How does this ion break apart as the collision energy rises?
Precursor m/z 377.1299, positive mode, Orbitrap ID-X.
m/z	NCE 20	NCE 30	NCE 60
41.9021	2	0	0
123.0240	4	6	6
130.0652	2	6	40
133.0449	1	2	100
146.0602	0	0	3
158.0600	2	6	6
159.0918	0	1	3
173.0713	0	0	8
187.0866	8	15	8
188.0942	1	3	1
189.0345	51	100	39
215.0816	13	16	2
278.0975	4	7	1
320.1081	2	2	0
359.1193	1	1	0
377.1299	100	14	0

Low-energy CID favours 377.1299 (C22H18FN2O3+), whereas high-energy CID favours 133.0449 (C9H6F+).
ADDUCT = [M+H]+
FORMULA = C22H17FN2O3
SMILES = CN(Cc1cc(=O)[nH]c2ccccc12)C(=O)c1ccc(-c2ccc(F)cc2)o1
